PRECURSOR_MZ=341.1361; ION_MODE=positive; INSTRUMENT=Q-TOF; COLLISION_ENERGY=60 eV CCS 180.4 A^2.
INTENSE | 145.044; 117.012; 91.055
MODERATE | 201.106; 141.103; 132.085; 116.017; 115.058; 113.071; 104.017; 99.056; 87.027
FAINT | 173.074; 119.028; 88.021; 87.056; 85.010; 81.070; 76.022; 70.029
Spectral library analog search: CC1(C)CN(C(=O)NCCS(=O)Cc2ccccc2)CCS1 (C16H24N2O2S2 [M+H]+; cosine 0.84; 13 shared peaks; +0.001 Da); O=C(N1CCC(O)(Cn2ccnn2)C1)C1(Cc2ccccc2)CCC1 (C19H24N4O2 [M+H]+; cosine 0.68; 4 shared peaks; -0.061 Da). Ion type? [M+H]+. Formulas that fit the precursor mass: C13H25FN2O3S2 (-0.7 ppm), C8H17F5N6O3 (+1.7 ppm), C16H24N2O2S2 (+2.7 ppm), C18H25ClO2S (+7.2 ppm), C14H15F3N6O (+8.5 ppm); 67 CHNOPSFCl formulas within 10 ppm. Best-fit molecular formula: C16H24N2O2S2. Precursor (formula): C16H25N2O2S2+. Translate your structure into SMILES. O=S(CCNC(=O)N1CCSC(CC)C1)Cc1ccccc1.
